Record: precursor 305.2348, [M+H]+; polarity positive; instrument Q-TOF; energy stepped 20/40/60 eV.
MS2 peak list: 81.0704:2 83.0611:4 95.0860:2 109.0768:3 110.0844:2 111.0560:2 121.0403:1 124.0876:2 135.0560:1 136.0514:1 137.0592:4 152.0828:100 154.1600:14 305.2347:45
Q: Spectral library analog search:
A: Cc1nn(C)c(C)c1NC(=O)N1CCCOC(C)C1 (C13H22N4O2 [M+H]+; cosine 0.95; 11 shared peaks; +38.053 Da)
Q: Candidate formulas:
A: C17H28N4O (+4.0 ppm), C17H36S2 (+5.5 ppm), C14H32N4OS (-7.1 ppm); 8 CHNOPSFCl formulas within 10 ppm
Q: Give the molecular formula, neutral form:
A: C17H28N4O
Q: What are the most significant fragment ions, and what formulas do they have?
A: 154.1600 C10H20N+; 152.0828 C7H10N3O+; 137.0592 C6H7N3O+; 109.0768 C6H9N2+; 83.0611 C4H7N2+
Q: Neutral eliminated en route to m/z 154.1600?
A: C7H9N3O
Q: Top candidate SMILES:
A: Cc1nn(C)c(C)c1NC(=O)N1CCCC1C1CCCCC1
